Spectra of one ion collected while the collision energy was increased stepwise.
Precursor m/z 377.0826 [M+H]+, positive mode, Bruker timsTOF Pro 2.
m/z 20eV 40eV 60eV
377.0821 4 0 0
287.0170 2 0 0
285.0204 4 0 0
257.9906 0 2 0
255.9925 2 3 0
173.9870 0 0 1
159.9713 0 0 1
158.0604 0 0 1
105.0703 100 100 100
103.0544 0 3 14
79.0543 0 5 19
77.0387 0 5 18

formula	C19H18Cl2N2O2
smiles	N(C(=O)C1CC(=O)N(Cc2ccc(C)cc2)C1)c1ccc(Cl)cc1Cl
